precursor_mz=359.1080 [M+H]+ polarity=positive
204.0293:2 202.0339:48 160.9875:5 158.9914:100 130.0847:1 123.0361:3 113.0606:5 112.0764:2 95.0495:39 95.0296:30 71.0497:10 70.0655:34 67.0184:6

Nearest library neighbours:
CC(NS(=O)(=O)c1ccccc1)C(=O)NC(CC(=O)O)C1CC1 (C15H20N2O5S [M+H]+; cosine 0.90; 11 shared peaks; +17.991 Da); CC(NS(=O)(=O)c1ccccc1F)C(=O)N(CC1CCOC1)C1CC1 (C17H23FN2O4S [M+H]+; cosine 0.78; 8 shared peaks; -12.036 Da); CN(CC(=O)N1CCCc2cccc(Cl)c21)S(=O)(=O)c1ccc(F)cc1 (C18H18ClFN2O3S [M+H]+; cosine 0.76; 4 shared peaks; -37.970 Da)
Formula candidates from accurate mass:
C14H25F2O2PS2 (+1.6 ppm), C15H19FN2O5S (+2.4 ppm), C13H16F2N6O2S (-4.5 ppm), C14H20FN4O2PS (-6.0 ppm), C14H22F3O3PS (+7.8 ppm); 116 CHNOPSFCl formulas within 10 ppm
What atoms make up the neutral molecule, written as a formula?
C15H19FN2O5S
Exercise: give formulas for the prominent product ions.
202.0339 C8H9FNO2S+, 158.9914 C6H4FO2S+, 95.0495 C6H7O+
What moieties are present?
carboxylic acid; amide; sulfonamide; benzene ring; aryl fluoride
Can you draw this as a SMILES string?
CC(NS(=O)(=O)c1ccc(F)cc1)C(=O)NC1(CC(=O)O)CCC1
Chemical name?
2-{1-[2-(4-fluorobenzenesulfonamido)propanamido]cyclobutyl}acetic acid
MS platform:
Bruker timsTOF Pro 2
CE:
40 eV
Collision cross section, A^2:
178.6
